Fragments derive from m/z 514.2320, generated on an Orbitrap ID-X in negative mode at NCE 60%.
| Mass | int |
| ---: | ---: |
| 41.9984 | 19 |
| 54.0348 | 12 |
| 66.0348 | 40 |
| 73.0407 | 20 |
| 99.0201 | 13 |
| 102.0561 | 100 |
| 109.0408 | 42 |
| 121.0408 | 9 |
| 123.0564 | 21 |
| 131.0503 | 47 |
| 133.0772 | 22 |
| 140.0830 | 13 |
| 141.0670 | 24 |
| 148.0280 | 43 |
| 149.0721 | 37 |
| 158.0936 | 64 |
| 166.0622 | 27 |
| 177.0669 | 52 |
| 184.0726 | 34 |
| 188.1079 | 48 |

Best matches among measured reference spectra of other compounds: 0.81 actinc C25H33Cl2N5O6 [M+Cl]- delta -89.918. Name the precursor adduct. [M-H]-. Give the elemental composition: C25H33N5O7. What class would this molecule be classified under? Hybrid peptides. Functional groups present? carboxylic acid, amide, alcohol, benzene ring. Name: Asterinin D. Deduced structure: CCC(NC(=O)CC(NC(=O)C(CO)NC(=O)C(CC)NC(=O)c1ccc[nH]1)c1ccccc1)C(=O)O. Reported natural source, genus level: Aster.
